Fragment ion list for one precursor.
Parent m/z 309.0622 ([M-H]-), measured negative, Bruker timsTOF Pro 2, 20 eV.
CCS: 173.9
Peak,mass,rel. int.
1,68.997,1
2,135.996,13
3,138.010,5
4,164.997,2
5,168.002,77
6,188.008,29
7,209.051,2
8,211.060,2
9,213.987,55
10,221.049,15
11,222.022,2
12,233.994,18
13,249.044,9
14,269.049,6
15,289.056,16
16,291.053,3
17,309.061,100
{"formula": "C12H14ClF3N2O2", "smiles": "CN(CCO)C(=O)NC(c1ccc(Cl)cc1)C(F)(F)F"}
